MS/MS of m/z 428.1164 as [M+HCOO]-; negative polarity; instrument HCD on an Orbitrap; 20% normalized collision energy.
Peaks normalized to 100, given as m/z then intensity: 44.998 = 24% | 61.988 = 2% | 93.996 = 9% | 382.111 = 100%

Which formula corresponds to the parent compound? C16H22ClN5O2S. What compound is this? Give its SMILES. CNS(=O)(=O)C1CCN(Cc2nnc(-c3ccc(Cl)cc3)n2C)CC1.
